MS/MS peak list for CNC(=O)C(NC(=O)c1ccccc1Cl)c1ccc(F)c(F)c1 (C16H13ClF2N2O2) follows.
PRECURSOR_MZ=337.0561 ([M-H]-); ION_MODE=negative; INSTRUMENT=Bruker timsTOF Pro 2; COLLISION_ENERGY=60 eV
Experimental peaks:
73.009:0.09 = C6H-, 93.014:0.15 = C6H2F-, 102.037:0.03, 113.021:1.00 = C6H3F2-, 138.015:0.14 = C7H2F2N-, 168.028:0.03 = C8H4F2NO-
Ion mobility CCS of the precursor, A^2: 174.6
